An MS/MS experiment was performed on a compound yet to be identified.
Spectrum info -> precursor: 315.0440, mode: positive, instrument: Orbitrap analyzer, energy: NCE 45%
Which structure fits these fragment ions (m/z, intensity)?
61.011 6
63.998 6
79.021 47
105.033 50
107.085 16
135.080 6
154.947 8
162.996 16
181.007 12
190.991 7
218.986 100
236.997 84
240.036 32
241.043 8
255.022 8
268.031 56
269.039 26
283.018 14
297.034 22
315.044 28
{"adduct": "[M+H]+", "neutral_mass": "314.0361", "precursor_ion": "C15H11N2O4S+", "fragments": "268.031 C14H8N2O2S+; 240.036 C13H8N2OS+; 236.997 C9H5N2O4S+; 218.986 C9H3N2O3S+; 105.033 C7H5O+", "neutral_losses": "C6H6 (benzene) to 236.997", "diagnostic_ions": "105.033 = benzoyl", "formula": "C15H10N2O4S", "rdbe": "12", "class": "Carbonyl compounds", "groups": "carboxylic acid, ketone, aniline nitrogen, benzene ring, pyridine, thiophene", "smiles": "Nc1c(C(=O)c2ccccc2)sc2[nH]c(=O)c(C(=O)O)cc12"}
